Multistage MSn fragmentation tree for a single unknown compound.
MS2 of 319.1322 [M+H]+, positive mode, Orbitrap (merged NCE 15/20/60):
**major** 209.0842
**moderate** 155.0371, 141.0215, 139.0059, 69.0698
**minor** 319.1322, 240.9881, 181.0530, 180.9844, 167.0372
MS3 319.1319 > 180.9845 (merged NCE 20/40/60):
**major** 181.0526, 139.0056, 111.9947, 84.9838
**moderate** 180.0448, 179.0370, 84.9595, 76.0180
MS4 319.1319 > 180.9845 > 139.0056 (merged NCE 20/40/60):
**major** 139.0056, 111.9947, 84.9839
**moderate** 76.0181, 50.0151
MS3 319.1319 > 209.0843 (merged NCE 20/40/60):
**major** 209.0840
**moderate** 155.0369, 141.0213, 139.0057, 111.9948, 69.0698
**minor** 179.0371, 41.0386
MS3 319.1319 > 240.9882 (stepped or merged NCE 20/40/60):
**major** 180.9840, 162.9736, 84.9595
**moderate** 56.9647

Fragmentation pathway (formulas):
C16H20ClN4O+ -(C5H6N2O)-> C11H14ClN2+
Formula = C16H19ClN4O
Smiles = Cc1ccc(OCC2CCN(c3ccncc3Cl)CC2)nn1
